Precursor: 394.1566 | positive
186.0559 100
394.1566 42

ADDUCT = [M+H]+
NEUTRAL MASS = 393.1489
FORMULA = C22H20FN3O3
SMILES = Cc1c(C(=O)N2CCN(C(=O)c3ccc(F)cc3)CC2)c(O)nc2ccccc12
INSTRUMENT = Bruker timsTOF Pro 2
COLLISION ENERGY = 20 eV
CCS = 189.0
